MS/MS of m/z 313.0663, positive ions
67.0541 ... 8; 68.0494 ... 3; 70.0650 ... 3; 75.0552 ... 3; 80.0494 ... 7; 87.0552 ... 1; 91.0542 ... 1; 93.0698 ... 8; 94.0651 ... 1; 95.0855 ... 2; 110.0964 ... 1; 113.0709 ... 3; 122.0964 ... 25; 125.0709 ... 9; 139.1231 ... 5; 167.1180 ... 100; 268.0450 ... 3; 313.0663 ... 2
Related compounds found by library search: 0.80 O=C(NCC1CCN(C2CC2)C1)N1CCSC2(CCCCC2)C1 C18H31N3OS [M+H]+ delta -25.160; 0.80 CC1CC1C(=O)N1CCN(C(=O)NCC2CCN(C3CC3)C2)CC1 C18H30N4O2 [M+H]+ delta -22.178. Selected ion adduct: [M+H]+. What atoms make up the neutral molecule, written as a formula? C12H17BrN4O. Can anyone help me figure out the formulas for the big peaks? 167.1180 C9H15N2O+, 125.0709 C6H9N2O+, 122.0964 C8H12N+. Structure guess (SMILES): NC(=O)CN1C2CCC1CC(n1cc(Br)cn1)C2. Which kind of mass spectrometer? Orbitrap ID-X. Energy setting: NCE 45.
